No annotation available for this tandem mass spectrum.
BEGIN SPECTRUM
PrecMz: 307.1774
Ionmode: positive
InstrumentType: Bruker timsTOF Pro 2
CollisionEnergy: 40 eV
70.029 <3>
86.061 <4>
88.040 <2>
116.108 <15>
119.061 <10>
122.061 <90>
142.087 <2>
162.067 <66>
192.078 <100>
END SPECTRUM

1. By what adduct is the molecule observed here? [M+H]+
2. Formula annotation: C15H22N4O3
3. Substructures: urea, morpholine, pyrimidine
4. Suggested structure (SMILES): c12cnc(CNC(=O)N3CCOC(C)C3C)nc1CCOC2
